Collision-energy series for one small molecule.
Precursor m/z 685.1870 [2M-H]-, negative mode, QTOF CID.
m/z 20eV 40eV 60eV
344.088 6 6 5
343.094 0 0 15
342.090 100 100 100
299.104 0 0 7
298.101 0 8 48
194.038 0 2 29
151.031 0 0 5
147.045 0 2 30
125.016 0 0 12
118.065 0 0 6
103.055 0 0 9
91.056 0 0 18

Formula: C19H18ClNO3
Smiles: O=C(O)C(Cc1ccccc1)NC(=O)C1CC1c1ccccc1Cl
